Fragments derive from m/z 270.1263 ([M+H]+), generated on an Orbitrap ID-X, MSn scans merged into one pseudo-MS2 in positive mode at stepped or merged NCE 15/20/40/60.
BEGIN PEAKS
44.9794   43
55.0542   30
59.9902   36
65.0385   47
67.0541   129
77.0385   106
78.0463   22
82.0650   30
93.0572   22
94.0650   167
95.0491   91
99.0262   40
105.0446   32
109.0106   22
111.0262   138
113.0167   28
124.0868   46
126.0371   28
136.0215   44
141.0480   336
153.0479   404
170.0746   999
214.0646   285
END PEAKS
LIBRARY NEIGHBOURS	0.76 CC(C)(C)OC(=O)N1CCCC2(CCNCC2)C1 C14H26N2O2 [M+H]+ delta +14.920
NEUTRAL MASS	269.1198
FORMULA	C12H19N3O2S
RDBE	5
SMILES	C1CCN(C(=O)OC(C)(C)C)C1c1csc(N)n1
